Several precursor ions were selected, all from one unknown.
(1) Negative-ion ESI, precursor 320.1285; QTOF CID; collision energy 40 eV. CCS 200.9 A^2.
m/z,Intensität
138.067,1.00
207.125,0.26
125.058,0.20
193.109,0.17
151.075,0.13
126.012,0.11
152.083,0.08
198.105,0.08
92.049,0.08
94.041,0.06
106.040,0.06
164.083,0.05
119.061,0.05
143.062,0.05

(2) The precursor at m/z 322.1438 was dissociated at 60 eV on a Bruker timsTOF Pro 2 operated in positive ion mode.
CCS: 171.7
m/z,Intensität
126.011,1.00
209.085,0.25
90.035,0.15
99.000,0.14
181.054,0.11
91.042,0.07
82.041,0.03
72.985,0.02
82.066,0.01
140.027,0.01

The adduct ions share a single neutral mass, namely 321.1358 from 320.1285 as [M-H]-, 321.1365 from 322.1438 as [M+H]+.
formula: C15H20ClN5O
fragments: from the [M-H]- precursor, 207.125 C10H15N4O-; 193.109 C9H13N4O-; 152.083 C7H10N3O-; 138.067 C6H8N3O-; 126.012 C6H5ClN-
smiles: COCc1n[nH]c(C2CCCCN2Cc2ccncc2Cl)n1
name: 3-chloro-4-({2-[3-(methoxymethyl)-1H-1,2,4-triazol-5-yl]piperidin-1-yl}methyl)pyridine
